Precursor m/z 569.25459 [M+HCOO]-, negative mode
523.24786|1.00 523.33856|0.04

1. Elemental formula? C27H36N6O3S
2. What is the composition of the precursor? C28H37N6O5S-
3. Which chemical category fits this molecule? Benzenoids > Benzene and substituted derivatives > Benzenesulfonamides
4. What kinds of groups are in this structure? tertiary amine, aniline nitrogen, sulfonamide, benzene ring, pyrrolidine, pyrimidine
5. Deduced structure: Cc1cnc(Nc2ccc(OCCN3CCCC3)cc2)nc1Nc1cccc(S(=O)(=O)NC(C)(C)C)c1
6. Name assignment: Fedratinib
7. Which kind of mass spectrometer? Orbitrap ID-X
8. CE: 20% (normalized)
